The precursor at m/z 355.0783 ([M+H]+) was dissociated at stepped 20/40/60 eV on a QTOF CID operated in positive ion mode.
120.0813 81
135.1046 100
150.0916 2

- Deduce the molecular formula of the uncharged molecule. C15H18N2O4S2
- What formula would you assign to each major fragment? 135.1046 C9H13N+, 120.0813 C8H10N+
- Calc. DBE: 8
- Suggested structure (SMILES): CCc1cccc(C)c1NS(=O)(=O)c1cccc(S(N)(=O)=O)c1
